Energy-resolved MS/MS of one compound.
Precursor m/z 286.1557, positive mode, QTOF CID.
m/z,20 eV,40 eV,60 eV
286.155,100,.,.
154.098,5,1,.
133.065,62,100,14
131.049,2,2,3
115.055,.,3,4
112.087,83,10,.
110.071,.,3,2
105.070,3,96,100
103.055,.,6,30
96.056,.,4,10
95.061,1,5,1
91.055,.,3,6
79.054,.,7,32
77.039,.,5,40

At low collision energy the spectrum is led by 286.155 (C16H20N3O2+); at high energy, 105.070 (C8H9+) takes over.
ADDUCT	[M+H]+
FRAGMENTS	133.065 C9H9O+; 112.087 C5H10N3+; 105.070 C8H9+; 103.055 C8H7+; 96.056 C4H6N3+; 79.054 C6H7+; 77.039 C6H5+
FORMULA	C16H19N3O2
SMILES	CCn1cc(NC(=O)CC2CCOc3ccccc32)cn1
